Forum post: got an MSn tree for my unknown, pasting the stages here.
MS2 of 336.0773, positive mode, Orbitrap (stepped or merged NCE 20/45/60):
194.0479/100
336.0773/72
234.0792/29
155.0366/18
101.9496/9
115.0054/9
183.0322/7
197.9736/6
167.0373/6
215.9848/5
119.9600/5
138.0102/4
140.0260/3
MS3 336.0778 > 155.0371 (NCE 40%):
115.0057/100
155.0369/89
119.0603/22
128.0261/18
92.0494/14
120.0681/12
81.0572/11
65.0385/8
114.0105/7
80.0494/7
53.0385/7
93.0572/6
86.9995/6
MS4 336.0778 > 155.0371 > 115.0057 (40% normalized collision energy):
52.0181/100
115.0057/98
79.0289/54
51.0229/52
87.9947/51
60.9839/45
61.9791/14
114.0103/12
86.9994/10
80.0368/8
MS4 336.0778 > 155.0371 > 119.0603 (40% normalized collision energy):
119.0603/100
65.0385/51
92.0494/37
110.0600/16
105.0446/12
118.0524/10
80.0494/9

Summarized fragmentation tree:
C15H16Cl2N5+ -(C8H8ClN3)-> C7H8ClN2+ -(C3H4)-> C4H4ClN2+
C15H16Cl2N5+ -(C8H8ClN3)-> C7H8ClN2+ -(ClH)-> C7H7N2+
{"adduct": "[M+H]+", "formula": "C15H15Cl2N5", "smiles": "Cc1nc(N2CC(Cn3cc(Cl)cn3)C2)c(C#N)c(C)c1Cl"}
